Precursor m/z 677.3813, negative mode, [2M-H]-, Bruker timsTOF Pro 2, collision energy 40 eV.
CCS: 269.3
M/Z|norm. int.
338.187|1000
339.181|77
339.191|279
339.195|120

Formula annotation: C20H25N3O2.
